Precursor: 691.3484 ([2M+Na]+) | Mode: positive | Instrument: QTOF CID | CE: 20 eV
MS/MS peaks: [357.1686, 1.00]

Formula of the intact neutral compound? C20H22N4O
Give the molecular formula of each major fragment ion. 357.1686 C20H22N4NaO+
